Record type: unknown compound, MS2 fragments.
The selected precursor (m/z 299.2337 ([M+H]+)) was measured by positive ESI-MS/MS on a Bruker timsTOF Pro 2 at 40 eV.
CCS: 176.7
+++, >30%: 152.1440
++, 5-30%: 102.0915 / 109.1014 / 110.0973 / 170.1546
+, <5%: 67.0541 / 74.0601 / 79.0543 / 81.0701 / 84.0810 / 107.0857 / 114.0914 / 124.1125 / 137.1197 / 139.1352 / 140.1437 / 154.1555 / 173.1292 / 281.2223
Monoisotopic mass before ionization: 298.2256. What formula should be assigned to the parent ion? C16H31N2O3+. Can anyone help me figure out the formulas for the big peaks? 281.2223 C16H29N2O2+, 173.1292 C8H17N2O2+, 170.1546 C10H20NO+, 152.1440 C10H18N+, 110.0973 C7H12N+, 109.1014 C8H13+, 102.0915 C5H12NO+, 84.0810 C5H10N+. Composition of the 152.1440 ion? C10H18N+. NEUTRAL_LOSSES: H2O (water) to 281.2223. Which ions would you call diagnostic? 84.0810 = tetrahydropyridinium (piperidine type). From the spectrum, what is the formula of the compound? C16H30N2O3. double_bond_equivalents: 3. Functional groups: amide, alcohol, tertiary amine, piperidine. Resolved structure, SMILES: C(=O)(CN(C)CC1(O)CCC(C)CC1)N1CCC(O)CC1.
